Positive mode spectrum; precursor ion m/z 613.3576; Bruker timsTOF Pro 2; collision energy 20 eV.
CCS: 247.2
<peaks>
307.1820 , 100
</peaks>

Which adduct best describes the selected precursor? [2M+H]+
Formula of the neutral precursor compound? C17H23FN2O2
